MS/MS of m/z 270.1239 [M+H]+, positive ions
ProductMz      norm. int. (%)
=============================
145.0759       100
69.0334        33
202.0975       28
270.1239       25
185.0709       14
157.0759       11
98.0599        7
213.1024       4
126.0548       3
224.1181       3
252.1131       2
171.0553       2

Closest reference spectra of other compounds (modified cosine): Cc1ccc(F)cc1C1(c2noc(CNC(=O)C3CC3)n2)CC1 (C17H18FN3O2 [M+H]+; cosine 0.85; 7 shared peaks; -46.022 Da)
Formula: C15H15N3O2
Q: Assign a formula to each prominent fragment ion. 202.0975 C11H12N3O+; 185.0709 C11H9N2O+; 157.0759 C10H9N2+; 145.0759 C9H9N2+; 69.0334 C4H5O+
Enter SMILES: O=C(CNC(=O)C1CC1)Nc1cccc2ncccc12
Instrument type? Orbitrap ID-X
Energy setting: NCE 30%
